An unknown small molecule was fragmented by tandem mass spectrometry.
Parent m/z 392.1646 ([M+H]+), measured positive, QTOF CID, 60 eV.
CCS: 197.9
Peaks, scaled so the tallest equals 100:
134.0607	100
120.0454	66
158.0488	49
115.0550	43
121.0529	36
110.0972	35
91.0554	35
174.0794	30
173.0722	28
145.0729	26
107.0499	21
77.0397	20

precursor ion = C19H26N3O4S+
formula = C19H25N3O4S
smiles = COc1ccccc1-n1cc(S(=O)(=O)N2CCCC3(CCOCC3)C2)cn1
